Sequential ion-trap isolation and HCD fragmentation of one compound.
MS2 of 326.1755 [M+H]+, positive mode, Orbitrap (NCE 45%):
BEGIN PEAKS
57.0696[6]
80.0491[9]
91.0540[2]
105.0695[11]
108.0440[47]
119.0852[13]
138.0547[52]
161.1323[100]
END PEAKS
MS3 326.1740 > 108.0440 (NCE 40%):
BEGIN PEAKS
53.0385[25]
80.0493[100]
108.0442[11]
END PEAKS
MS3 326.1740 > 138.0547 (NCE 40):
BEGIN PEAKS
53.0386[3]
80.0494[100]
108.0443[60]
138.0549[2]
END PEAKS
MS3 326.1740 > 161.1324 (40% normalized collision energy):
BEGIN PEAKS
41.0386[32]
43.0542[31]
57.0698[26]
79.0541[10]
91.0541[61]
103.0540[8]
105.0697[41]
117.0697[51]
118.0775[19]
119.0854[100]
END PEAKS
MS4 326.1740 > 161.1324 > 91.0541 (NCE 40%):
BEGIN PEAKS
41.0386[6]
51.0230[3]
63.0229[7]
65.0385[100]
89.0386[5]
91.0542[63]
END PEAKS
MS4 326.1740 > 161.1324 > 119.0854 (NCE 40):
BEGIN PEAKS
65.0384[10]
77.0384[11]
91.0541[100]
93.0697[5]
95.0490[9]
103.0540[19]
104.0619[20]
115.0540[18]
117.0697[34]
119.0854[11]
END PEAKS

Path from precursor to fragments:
C20H24NO3+ -(C14H18O2)-> C6H6NO+
C20H24NO3+ -(C13H16O)-> C7H8NO2+
C20H24NO3+ -(C8H7NO3)-> C12H17+ -(C5H10)-> C7H7+
C20H24NO3+ -(C8H7NO3)-> C12H17+ -(C3H6)-> C9H11+
1. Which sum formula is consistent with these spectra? C20H23NO3
2. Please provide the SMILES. CC(C)Cc1ccc(C(C)C(=O)Nc2ccc3c(c2)OCO3)cc1
